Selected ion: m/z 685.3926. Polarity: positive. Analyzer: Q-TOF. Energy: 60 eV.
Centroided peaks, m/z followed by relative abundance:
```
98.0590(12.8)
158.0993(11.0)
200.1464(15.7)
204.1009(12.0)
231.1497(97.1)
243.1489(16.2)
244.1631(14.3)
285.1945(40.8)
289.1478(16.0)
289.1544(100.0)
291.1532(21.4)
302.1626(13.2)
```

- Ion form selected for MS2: [2M+H]+
- Assigned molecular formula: C20H26N2O3
- Molecular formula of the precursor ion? C40H53N4O6+
- Note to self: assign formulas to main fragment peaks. 200.1464 C14H18N+, 158.0993 C11H12N+
- Predicted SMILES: N1(CCC2CN(C(=O)COCC3CC3)c3ccccc32)CCCC1=O
